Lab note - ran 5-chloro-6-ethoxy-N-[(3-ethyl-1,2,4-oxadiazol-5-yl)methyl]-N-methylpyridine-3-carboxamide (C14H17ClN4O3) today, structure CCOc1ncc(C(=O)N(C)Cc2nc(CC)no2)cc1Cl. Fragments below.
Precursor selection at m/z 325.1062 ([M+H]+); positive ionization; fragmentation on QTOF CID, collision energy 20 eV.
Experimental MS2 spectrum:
mz:
142.0980 155.9852 184.0167 297.0754
Height:
34 328 999 24
CCS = 179.0
